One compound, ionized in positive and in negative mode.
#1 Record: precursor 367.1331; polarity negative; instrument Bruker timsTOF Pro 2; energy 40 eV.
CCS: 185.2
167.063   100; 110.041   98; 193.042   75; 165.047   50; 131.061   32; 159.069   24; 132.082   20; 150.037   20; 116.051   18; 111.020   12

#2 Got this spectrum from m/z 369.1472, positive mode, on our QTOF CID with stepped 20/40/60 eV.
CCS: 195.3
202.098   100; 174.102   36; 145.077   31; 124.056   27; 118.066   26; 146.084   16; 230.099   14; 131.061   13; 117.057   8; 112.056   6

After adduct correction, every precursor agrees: 368.1404 from 367.1331 as [M-H]-, 368.1399 from 369.1472 as [M+H]+.
formula: C18H17FN6O2
fragments: from the [M+H]+ precursor, 131.061 C8H7N2+; 124.056 C7H7FN+; 118.066 C8H8N+; 112.056 C6H7FN+
smiles: Cc1ccccc1-c1nnn(CC(=O)NCC(=O)Nc2ccc(F)cc2)n1
